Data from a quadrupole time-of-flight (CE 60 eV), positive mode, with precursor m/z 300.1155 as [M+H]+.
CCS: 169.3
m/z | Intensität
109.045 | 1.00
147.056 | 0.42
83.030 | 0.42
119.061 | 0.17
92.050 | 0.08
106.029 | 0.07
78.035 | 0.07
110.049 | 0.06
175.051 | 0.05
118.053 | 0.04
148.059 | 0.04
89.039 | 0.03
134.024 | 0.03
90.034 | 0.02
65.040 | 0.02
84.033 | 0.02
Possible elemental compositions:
C10H20Cl2FN5 (+0.8 ppm), C9H14FN9S (+1.8 ppm), C16H14FN3O2 (+4.1 ppm), C11H15ClFN7 (+6.9 ppm), C11H14F5N3O (+8.4 ppm); 33 CHNOPSFCl formulas within 10 ppm
Composition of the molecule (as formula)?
C16H14FN3O2
Which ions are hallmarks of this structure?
109.045 = fluorobenzyl
Structure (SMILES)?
N(Cc1cccc(F)c1)C(=O)c1cn(C)nc1-c1ccoc1
